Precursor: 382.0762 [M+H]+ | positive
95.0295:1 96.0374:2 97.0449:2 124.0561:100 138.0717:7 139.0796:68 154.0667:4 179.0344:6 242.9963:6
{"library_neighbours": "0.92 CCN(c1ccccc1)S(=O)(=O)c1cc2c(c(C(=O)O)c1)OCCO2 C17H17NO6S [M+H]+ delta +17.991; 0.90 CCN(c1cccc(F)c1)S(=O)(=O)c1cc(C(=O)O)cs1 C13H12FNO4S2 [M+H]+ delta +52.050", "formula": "C17H16FNO6S", "precursor_ion": "C17H17FNO6S+", "groups": "carboxylic acid; aniline nitrogen; sulfonamide; benzene ring; aryl fluoride", "smiles": "CCN(c1cccc(F)c1)S(=O)(=O)c1cc2c(c(C(=O)O)c1)OCCO2", "instrument": "Bruker timsTOF Pro 2", "collision_energy": "stepped 20/40/60 eV", "ccs": "176.8"}
